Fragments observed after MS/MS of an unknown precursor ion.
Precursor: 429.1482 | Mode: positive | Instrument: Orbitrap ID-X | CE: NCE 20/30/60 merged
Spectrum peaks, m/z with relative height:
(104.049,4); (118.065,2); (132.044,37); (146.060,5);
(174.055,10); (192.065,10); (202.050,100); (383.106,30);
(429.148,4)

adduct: [M+H]+
formula: C22H24N2O5S
smiles: CCOC(=O)c1c(CC(C)C)csc1NC(=O)c1cccc(N2C(=O)CCC2=O)c1
